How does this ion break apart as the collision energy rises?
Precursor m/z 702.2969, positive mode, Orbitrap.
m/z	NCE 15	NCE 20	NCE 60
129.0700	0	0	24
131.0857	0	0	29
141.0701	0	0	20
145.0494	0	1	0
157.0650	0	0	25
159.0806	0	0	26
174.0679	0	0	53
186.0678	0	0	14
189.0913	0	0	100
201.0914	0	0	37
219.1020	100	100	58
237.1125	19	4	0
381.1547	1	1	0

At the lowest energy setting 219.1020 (C13H15O3+) is the base peak; at the highest, 189.0913 (C12H13O2+) is.
ADDUCT: [M+NH4]+
FORMULA: C32H44O16
NP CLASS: Shikimates and Phenylpropanoids / Lignans / Furanoid lignans
SMILES: COc1cc(CC2COC(c3ccc(OC4OC(CO)C(O)C(O)C4O)c(OC)c3)C2CO)ccc1OC1OC(CO)C(O)C(O)C1O
NAME: Clemastanin B
